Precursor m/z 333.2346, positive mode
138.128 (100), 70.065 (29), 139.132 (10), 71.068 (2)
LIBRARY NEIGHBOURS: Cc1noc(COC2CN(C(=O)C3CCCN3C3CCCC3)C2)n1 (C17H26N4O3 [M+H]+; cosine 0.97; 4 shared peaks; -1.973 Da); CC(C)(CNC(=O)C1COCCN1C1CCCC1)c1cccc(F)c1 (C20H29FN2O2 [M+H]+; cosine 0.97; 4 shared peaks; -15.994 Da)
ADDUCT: [M+H]+
CANDIDATE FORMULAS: C20H29FN2O (+2.8 ppm), C17H33FN2OS (-7.3 ppm), C13H26F2N8 (+7.4 ppm); 14 CHNOPSFCl formulas within 10 ppm
FORMULA: C20H29FN2O
PRECURSOR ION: C20H30FN2O+
DIAGNOSTIC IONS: 70.065 = pyrrolinium (proline/pyrrolidine immonium)
GROUPS: amide; tertiary amine; benzene ring; pyrrolidine; aryl fluoride
SMILES: CC(C)(CNC(=O)C1CCCN1C1CCCC1)c1cccc(F)c1
NAME: 1-cyclopentyl-N-[2-(3-fluorophenyl)-2-methylpropyl]pyrrolidine-2-carboxamide
INSTRUMENT: Bruker timsTOF Pro 2
COLLISION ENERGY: 40 eV
CCS: 181.5
